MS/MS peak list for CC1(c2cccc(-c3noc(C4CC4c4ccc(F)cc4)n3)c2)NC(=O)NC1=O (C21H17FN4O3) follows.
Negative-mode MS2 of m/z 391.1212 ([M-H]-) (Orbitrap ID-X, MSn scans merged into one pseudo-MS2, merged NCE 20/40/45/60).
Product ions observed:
(186.067 100)  (203.062 84)  (142.041 71)  (391.121 60)  (158.072 52)
(229.073 38)  (143.062 28)  (171.044 28)  (135.062 23)  (115.030 16)
(133.046 15)  (41.014 15)  (41.998 12)  (117.046 10)  (141.046 6)
(170.036 6)
